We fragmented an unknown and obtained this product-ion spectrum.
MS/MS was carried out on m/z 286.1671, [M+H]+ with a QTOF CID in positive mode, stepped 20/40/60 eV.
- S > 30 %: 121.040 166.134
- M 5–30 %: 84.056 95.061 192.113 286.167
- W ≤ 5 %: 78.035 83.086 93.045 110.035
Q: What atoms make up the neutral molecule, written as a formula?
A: C15H19N5O
Q: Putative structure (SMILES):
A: O=C(Nc1cccnc1)Nc1cc(C2CCCCC2)[nH]n1
